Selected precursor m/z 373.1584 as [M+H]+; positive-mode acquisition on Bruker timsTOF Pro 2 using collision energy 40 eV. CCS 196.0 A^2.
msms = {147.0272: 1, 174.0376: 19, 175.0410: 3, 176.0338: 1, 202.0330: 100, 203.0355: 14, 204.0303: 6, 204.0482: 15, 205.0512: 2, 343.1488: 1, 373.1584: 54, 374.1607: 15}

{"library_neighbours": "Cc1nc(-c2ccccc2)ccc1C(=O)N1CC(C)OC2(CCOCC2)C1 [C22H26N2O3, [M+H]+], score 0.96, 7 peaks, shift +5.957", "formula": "C20H24N2O3S", "smiles": "Cc1nc(-c2ccsc2)ccc1C(=O)N1CCOC2(CCOCC2)CC1"}
